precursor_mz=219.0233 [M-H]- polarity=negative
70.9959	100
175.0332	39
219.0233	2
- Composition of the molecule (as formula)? C10H8N2O2S
- Product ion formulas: 175.0332 C9H7N2S-
- What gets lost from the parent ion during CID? CO2 (carbon dioxide) to 175.0332
- Candidate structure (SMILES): Cc1nc(-c2ccccn2)sc1C(=O)O
- Instrument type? Orbitrap ID-X, MSn scans merged into one pseudo-MS2
- Collision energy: stepped or merged NCE 15/20/40/60
